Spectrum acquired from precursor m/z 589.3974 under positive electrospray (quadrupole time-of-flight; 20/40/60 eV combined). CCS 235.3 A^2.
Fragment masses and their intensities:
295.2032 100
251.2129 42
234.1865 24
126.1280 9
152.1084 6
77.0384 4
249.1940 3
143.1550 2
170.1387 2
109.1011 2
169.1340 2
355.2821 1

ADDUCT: [2M+H]+
FORMULA: C16H26N2O3
FRAGMENTS: 295.2032 C16H27N2O3+, 251.2129 C15H27N2O+, 234.1865 C15H24NO+, 152.1084 C9H14NO+, 126.1280 C8H16N+
NAME: 1-({[(1r,4r)-4-(aminomethyl)cyclohexyl]methyl}carbamoyl)cyclohex-3-ene-1-carboxylic acid
SMILES: NCC1CCC(CNC(=O)C2(C(=O)O)CC=CCC2)CC1
